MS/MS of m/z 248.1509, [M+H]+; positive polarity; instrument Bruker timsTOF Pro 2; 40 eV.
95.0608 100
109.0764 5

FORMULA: C12H17N5O
FRAGMENTS: 109.0764 C6H9N2+, 95.0608 C5H7N2+
SMILES: CC(C(=O)N(C)Cc1nccn1C)n1cccn1
